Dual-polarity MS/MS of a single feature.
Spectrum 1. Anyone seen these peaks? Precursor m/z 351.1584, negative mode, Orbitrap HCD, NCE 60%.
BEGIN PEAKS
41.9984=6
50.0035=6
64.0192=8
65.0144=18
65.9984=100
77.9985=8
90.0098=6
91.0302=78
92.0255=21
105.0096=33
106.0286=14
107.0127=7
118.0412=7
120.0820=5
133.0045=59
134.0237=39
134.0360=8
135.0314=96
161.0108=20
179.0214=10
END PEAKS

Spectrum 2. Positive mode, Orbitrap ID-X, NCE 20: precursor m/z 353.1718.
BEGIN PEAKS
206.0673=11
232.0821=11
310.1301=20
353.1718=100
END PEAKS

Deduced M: 352.1657 from 351.1584 as [M-H]-, 352.1645 from 353.1718 as [M+H]+.
Q: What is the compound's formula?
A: C18H20N6O2
Q: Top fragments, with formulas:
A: from the [M+H]+ precursor, 310.1301 C16H16N5O2+; 232.0821 C10H10N5O2+; 206.0673 C8H8N5O2+
Q: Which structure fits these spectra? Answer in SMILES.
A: Cc1cccc(N2CCN(C(=O)c3[nH]nc4c(=O)[nH]cnc34)CC2)c1C
